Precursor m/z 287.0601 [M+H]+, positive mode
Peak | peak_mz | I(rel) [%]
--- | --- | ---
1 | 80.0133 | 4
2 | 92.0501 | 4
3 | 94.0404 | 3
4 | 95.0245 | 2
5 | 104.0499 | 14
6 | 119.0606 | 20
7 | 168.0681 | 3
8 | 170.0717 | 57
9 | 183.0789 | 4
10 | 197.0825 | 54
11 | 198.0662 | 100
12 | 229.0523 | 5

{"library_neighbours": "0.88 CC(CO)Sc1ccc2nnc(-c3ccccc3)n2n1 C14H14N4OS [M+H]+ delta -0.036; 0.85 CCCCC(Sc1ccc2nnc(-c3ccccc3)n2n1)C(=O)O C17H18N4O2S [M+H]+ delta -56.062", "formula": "C13H10N4O2S", "name": "2-({3-phenyl-[1,2,4]triazolo[4,3-b]pyridazin-6-yl}sulfanyl)acetic acid", "smiles": "O=C(O)CSc1ccc2nnc(-c3ccccc3)n2n1", "instrument": "Bruker timsTOF Pro 2", "collision_energy": "40 eV", "ccs": "159.1"}
